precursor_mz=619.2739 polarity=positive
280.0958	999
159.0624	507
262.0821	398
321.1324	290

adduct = [2M+Na]+
formula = C16H18N4O2
instrument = Bruker timsTOF Pro 2
collision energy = 60 eV
ccs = 229.6
